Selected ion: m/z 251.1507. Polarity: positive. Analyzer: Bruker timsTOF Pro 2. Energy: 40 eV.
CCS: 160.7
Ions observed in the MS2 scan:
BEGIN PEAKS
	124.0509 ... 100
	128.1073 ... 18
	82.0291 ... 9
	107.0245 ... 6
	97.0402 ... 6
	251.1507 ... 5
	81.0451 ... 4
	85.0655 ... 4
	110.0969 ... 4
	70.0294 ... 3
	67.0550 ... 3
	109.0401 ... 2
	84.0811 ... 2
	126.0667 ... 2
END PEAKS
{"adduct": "[M+H]+", "neutral_mass": "250.1430", "precursor_ion": "C12H19N4O2+", "fragments": "128.1073 C7H14NO+, 124.0509 C5H6N3O+, 107.0245 C5H3N2O+, 82.0291 C4H4NO+, 81.0451 C4H5N2+", "formula": "C12H18N4O2", "rdbe": "6", "groups": "amide, aniline nitrogen, morpholine, pyrazole", "smiles": "Cn1ncc(C(=O)N2CCOC3CCCC32)c1N"}
